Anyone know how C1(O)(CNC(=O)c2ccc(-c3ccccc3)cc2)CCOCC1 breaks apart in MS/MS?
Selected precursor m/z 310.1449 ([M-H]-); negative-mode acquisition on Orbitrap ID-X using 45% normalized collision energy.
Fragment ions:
STRONG [30-100%] at m/z 262.1244 [C18H16NO-] 252.1037 [C16H14NO2-] 210.0927 [C14H12NO-] 208.0771 [C14H10NO-] 196.0769 [C13H10NO-] 183.0815 [C13H11O-] 69.0341 [C4H5O-] 41.9980 [CNO-].
MEDIUM [5-30%] at m/z 310.1462 [C19H20NO3-] 292.1358 [C19H18NO2-] 274.1257 [C19H16NO-] 264.1037 [C17H14NO2-] 209.0970 98.0245 [C4H4NO2-].
WEAK [0-5%] at m/z 70.0296 [C3H4NO-].
